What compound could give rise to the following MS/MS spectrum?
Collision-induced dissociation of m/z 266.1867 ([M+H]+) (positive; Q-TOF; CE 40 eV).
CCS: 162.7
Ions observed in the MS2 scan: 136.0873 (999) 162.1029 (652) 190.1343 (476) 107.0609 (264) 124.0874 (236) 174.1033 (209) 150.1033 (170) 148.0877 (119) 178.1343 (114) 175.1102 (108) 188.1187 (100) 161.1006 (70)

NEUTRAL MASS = 265.1790
PRECURSOR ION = C14H24N3O2+
FRAGMENTS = 190.1343 C11H16N3+; 162.1029 C9H12N3+; 136.0873 C7H10N3+
FORMULA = C14H23N3O2
RDBE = 5
GROUPS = methoxy, aniline nitrogen, morpholine, pyrimidine
SMILES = COCC1CN(c2ncc(C)c(C)n2)CC(C)(C)O1
